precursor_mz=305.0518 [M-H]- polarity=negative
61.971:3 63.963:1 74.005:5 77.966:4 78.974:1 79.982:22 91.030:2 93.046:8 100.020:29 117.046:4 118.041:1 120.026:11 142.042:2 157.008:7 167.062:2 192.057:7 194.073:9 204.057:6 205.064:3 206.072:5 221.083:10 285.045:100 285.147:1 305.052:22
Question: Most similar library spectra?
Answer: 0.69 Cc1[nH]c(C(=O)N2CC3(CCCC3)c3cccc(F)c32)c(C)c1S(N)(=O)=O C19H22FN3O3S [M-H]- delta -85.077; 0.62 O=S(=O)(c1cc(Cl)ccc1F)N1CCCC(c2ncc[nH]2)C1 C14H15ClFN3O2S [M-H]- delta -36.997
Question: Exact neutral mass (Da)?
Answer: 306.0587
Question: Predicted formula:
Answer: C13H11FN4O2S
Question: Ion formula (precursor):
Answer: C13H10FN4O2S-
Question: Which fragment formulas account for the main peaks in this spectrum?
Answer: 285.045 C13H9N4O2S-; 157.008 C5H5N2O2S-; 120.026 C7H3FN-; 93.046 C5H5N2-; 79.982 H2NO2S-
Question: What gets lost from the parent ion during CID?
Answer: FH (hydrogen fluoride) to 285.045
Question: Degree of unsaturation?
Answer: 10
Question: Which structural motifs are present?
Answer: nitrile; sulfonamide; benzene ring; pyridine; aryl fluoride
Question: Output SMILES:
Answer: N#Cc1ccc(CNc2ncccc2S(N)(=O)=O)c(F)c1
Question: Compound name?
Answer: 2-{[(4-cyano-2-fluorophenyl)methyl]amino}pyridine-3-sulfonamide
Question: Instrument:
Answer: Bruker timsTOF Pro 2
Question: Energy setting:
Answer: 20/40/60 eV combined
Question: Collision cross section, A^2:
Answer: 167.0
